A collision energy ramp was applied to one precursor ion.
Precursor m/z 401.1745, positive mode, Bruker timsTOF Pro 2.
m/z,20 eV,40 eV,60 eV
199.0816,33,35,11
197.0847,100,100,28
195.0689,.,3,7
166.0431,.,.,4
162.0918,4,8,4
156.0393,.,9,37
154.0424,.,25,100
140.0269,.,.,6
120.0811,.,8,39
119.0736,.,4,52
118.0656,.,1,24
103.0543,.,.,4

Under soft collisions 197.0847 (C10H14ClN2+) leads; under hard collisions 154.0424 (C8H9ClN+) leads.
Adduct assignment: [M+H]+
Determine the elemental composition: C21H25ClN4O2
Structure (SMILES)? CC(=O)Nc1cccc(C(C)NC(=O)N2CCN(c3cccc(Cl)c3)CC2)c1
Identify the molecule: 4-(3-chlorophenyl)-N-[1-(3-acetamidophenyl)ethyl]piperazine-1-carboxamide
